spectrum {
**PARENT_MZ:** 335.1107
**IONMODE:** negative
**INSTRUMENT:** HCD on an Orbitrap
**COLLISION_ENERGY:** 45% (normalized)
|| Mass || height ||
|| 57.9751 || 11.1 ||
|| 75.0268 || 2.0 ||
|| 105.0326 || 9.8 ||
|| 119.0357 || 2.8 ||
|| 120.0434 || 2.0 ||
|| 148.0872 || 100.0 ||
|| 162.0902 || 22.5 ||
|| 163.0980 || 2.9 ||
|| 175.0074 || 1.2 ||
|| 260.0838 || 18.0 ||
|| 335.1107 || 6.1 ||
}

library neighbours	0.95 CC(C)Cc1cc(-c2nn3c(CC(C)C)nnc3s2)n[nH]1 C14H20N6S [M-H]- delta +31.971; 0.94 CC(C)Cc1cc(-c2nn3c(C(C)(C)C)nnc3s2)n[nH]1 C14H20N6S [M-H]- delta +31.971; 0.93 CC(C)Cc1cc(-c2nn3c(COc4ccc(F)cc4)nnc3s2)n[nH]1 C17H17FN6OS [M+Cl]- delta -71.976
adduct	[M-H]-
formula	C14H20N6S2
fragments	260.0838 C11H12N6S-
groups	thioether; pyrazole
smiles	CC(C)Cc1cc(-c2nn3c(CSC(C)C)nnc3s2)n[nH]1
